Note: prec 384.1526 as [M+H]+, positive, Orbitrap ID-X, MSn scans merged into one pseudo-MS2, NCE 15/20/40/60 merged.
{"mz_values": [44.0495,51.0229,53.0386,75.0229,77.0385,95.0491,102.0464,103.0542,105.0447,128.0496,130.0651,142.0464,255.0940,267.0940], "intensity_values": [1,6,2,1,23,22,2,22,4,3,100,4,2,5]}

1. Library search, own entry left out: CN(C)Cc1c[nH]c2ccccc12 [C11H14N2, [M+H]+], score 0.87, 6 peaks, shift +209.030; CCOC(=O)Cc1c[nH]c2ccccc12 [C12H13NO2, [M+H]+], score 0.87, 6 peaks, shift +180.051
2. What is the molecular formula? C21H19F2N3O2
3. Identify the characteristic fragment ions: 77.0385 = phenyl
4. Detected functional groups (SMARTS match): amide, lactam, benzene ring, indole, aryl fluoride
5. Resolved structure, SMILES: CN(Cc1cc2ccccc2[nH]1)C(=O)C1CC(=O)N(c2c(F)cccc2F)C1
